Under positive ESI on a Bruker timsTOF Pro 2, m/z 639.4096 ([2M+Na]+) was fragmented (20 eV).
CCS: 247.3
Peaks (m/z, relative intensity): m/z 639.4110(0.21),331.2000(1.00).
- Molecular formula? C17H28N2O3
- Formula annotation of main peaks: 331.2000 C17H28N2NaO3+
